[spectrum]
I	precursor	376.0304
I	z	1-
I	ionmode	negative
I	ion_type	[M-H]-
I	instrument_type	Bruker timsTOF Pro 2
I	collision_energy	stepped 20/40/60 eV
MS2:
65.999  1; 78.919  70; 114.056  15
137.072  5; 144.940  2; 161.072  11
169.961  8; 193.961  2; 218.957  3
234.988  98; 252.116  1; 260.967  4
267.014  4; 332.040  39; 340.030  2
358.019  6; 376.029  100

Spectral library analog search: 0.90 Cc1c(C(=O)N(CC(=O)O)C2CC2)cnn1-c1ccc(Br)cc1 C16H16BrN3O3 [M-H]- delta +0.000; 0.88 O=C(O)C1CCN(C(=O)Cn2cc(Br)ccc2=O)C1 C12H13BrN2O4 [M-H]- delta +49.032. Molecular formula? C16H16BrN3O3. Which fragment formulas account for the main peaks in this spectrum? 332.040 C15H15BrN3O-; 234.988 C10H8BrN2-; 161.072 C9H9N2O-; 114.056 C5H8NO2-; 78.919 Br-. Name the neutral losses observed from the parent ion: CO2 (carbon dioxide) to 332.040. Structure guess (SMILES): Cc1c(C(=O)N2CCCC2C(=O)O)cnn1-c1ccc(Br)cc1. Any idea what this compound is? 1-[1-(4-bromophenyl)-5-methyl-1H-pyrazole-4-carbonyl]pyrrolidine-2-carboxylic acid.
